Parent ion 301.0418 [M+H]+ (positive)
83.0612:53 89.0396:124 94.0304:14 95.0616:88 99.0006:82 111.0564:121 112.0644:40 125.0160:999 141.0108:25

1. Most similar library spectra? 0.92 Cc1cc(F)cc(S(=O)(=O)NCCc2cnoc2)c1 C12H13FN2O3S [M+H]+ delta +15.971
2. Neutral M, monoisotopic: 300.0335
3. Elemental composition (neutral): C12H13ClN2O3S
4. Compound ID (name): 2-chloro-6-methyl-N-[2-(1,2-oxazol-4-yl)ethyl]benzene-1-sulfonamide
5. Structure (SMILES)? c1(CCNS(=O)(=O)c2c(C)cccc2Cl)cnoc1
6. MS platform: Bruker timsTOF Pro 2
7. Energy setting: 40 eV
8. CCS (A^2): 164.6
